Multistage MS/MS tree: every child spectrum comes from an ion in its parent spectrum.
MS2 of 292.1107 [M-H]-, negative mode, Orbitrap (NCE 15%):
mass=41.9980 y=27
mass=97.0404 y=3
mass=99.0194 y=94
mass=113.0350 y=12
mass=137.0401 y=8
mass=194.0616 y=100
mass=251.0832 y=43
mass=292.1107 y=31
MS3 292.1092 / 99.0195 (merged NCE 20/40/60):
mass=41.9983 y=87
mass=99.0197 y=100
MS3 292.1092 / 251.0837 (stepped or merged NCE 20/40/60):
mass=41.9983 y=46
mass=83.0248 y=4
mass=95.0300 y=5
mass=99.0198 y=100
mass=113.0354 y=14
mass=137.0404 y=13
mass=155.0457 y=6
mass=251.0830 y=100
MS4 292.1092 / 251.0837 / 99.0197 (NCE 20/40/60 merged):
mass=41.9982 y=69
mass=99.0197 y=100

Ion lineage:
C14H15FN3O3-, minus C2H3N gives C12H12FN2O3-
Predicted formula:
C14H16FN3O3
Translate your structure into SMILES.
Cc1nocc1NC(=O)NCC(C)(O)c1ccc(F)cc1
